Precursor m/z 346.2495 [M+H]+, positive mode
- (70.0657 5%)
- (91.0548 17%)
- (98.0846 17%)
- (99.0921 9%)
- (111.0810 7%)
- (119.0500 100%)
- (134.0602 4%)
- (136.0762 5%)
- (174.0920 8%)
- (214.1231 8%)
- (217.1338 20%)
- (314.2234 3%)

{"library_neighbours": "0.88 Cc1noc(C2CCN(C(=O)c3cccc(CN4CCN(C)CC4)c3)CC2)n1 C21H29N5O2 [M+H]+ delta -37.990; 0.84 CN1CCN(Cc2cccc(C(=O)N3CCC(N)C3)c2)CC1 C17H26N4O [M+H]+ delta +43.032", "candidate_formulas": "C20H31N3O2 (+1.7 ppm), C10H29F2N9O2 (+2.9 ppm), C13H28FN9O (+6.2 ppm), C17H35N3O2S (-8.0 ppm); 15 CHNOPSFCl formulas within 10 ppm", "formula": "C20H31N3O2", "precursor_ion": "C20H32N3O2+", "fragments": "217.1338 C13H17N2O+; 119.0500 C8H7O+; 98.0846 C5H10N2+", "diagnostic_ions": "91.0548 = benzyl/tropylium", "smiles": "COC1CCCCC1NC(=O)c1cccc(CN2CCN(C)CC2)c1", "instrument": "Bruker timsTOF Pro 2", "collision_energy": "40 eV", "ccs": "195.5"}
